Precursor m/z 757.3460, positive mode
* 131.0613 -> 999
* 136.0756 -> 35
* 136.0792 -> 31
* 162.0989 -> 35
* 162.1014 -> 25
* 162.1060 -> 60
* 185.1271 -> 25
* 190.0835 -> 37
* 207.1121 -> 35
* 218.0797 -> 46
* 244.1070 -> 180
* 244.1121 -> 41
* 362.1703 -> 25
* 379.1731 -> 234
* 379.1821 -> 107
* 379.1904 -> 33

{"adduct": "[2M+H]+", "formula": "C21H22N4O3", "fragments": "244.1070 C13H14N3O2+, 207.1121 C11H15N2O2+, 136.0756 C8H10NO+, 131.0613 C8H7N2+", "smiles": "COc1cccc(N2CC(C(=O)N(C)Cc3nc4ccccc4[nH]3)CC2=O)c1", "instrument": "Bruker timsTOF Pro 2", "collision_energy": "60 eV", "ccs": "261.9"}
